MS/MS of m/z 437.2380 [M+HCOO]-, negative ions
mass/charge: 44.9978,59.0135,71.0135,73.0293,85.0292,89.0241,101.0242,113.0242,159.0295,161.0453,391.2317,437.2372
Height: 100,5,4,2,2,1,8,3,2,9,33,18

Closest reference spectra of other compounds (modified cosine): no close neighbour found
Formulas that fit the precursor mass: C21H30F2N4O (+2.6 ppm), C19H36O8 (-3.1 ppm), C22H39Cl2F (-3.8 ppm), C15H33ClN8O2 (-4.3 ppm); 21 CHNOPSFCl formulas within 5 ppm
Give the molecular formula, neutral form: C19H36O8
Structurally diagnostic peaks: 113.0242 = hexuronic-acid or hexose ring fragment; 59.0135 = acetate or sugar cross-ring ion
In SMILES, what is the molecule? CC(O)CCC1C(COC2OC(CO)C(O)C(O)C2O)CC(O)CC1(C)C
Instrument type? Orbitrap ID-X
Energy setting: merged NCE 20/30/60
